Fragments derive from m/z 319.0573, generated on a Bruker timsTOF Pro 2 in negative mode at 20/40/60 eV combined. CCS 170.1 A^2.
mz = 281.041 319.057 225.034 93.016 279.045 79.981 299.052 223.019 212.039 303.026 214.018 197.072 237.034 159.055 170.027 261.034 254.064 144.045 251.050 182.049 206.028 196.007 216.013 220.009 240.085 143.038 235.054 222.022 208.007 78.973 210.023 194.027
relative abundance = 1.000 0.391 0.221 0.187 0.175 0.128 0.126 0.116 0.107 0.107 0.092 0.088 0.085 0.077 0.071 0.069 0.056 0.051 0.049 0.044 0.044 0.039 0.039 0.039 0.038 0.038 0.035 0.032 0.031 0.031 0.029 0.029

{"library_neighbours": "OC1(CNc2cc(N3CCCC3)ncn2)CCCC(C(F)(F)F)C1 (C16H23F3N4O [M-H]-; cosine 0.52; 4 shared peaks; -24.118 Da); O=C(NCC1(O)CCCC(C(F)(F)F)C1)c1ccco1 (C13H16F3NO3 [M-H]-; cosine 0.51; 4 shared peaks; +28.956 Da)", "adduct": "[M-H]-", "neutral_mass": "320.0642", "formula": "C12H14F2N2O4S", "fragments": "281.041 C12H10FN2O3S-; 279.045 C12H11N2O4S-; 225.034 C9H9N2O3S-; 93.016 C3H3F2O-; 79.981 H2NO2S-", "rdbe": "6", "smiles": "Cc1c(C(=O)N2CC(O)(C(F)F)C2)cccc1S(N)(=O)=O", "name": "3-[3-(difluoromethyl)-3-hydroxyazetidine-1-carbonyl]-2-methylbenzene-1-sulfonamide"}
